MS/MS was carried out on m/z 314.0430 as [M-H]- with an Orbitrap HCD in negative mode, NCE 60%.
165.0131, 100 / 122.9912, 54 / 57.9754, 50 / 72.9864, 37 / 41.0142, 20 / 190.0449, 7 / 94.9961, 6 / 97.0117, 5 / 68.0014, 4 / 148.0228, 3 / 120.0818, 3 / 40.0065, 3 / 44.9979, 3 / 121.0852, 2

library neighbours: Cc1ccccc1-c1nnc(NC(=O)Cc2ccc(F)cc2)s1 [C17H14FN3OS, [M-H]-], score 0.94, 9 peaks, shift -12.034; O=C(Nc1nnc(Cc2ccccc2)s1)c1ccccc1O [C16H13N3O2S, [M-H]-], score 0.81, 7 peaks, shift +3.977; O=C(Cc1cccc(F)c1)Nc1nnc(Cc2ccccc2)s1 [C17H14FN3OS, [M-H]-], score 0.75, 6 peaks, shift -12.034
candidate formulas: C11H10FN3O7 (0.0 ppm), C15H13N3OS2 (+0.9 ppm), C7H14F4NO6P (+2.5 ppm), C12H11F2N3O3S (+4.3 ppm), C14H18ClNOS2 (-4.9 ppm); 37 CHNOPSFCl formulas within 5 ppm
formula: C15H13N3OS2
fragments: 190.0449 C9H8N3S-, 122.9912 C6H3OS-, 97.0117 C5H5S-, 94.9961 C5H3S-
groups: amide, benzene ring, thiophene
smiles: O=C(Cc1cccs1)Nc1nnc(Cc2ccccc2)s1
